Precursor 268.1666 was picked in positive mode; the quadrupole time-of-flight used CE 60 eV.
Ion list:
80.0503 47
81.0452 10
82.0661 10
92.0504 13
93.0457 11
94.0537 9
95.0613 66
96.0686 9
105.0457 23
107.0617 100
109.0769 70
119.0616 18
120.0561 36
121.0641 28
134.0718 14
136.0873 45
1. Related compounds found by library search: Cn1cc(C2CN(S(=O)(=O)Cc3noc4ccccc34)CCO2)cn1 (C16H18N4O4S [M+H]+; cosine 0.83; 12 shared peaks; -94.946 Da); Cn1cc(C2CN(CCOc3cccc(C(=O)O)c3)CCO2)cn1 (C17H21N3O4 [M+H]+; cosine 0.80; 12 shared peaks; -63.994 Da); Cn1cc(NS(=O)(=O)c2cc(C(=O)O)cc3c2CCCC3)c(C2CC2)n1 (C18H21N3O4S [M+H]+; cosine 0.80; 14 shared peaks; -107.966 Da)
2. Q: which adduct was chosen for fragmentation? [M+H]+
3. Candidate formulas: C11H26NO4P (-2.3 ppm), C12H26ClNO3 (-3.0 ppm), C13H21N3O3 (+3.9 ppm), C7H22N7O2P (+7.7 ppm); 11 CHNOPSFCl formulas within 10 ppm
4. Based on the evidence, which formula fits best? C13H21N3O3
5. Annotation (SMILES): CCCC(C(=O)O)N1CCOC(c2cnn(C)c2)C1
6. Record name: 2-[2-(1-methyl-1H-pyrazol-4-yl)morpholin-4-yl]pentanoic acid
